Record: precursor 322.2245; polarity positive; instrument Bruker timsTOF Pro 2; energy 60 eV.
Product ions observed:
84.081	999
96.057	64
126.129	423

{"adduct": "[M+H]+", "formula": "C16H27N5O2", "smiles": "CCNC(=O)Cn1ccc(NC(=O)C2CCCCN2C(C)C)n1"}
